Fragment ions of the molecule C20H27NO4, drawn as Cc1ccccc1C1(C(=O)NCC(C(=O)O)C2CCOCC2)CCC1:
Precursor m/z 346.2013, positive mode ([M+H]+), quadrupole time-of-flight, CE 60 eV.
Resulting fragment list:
m/e: 117.0703 115.0546 91.0545 105.0702 145.1016 130.0780 129.0700 95.0487
abundance: 100 57 29 28 16 16 6 4
ion: [C9H9+] [C9H7+] [C7H7+] [C8H9+] [C11H13+] [C10H10+] [C10H9+] [C6H7O+]
Collision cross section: 180.1
